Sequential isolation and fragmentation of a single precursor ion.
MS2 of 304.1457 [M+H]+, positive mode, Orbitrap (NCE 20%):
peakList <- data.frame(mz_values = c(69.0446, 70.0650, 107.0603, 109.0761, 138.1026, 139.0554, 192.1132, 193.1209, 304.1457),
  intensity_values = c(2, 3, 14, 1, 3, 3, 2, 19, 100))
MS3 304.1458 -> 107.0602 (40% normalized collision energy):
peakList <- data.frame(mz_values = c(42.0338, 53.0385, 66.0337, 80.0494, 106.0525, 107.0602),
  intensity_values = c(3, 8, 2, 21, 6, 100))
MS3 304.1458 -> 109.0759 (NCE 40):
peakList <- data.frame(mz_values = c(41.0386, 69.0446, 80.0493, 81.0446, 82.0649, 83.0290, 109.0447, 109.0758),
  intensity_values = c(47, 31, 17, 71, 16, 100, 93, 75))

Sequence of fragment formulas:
C16H19FN3O2+ -(C10H12FNO2)-> C6H7N2+
C16H19FN3O2+ -(C10H10FNO2)-> C6H9N2+
1. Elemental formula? C16H18FN3O2
2. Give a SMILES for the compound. CC(Oc1ccccc1F)C(=O)N1CC(Cn2ccnc2)C1
